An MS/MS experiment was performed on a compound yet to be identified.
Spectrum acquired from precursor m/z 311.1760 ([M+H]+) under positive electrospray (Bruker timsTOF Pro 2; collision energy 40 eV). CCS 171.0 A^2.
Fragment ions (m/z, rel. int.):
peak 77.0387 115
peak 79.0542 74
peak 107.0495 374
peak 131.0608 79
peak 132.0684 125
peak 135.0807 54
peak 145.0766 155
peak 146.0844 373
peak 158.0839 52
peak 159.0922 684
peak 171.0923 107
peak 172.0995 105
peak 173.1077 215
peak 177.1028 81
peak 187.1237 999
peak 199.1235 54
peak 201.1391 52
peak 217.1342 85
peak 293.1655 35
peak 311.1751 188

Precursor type [M+H]+; M(neutral) = 311.1760 - 1.0073 = 310.1687 Da.
My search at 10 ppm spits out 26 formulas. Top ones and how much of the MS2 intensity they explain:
C16H23FN2O3 -1.8 ppm, 95%
C19H22N2O2 +1.9 ppm, 100%
C14H23ClN6 +4.7 ppm, 84%
C12H19FN8O +6.9 ppm, 99%
C16H26N2O2S -8.9 ppm, 95%
Formula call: C19H22N2O2 | +1.9 ppm | RDBE 10
Major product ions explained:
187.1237 C12H15N2+, loss of C7H8O2
173.1077 C11H13N2+, loss of C8H10O2
159.0922 C10H11N2+, loss of C9H12O2
146.0844 C9H10N2+, loss of C10H13O2
145.0766 C9H9N2+, loss of C10H14O2
132.0684 C8H8N2+, loss of C11H15O2
107.0495 C7H7O+, loss of C12H16N2O
Structural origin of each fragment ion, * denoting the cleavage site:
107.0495 *COc1ccccc1
Formula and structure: C19H22N2O2; OCCCc1nc2ccccc2n1CCCOc1ccccc1
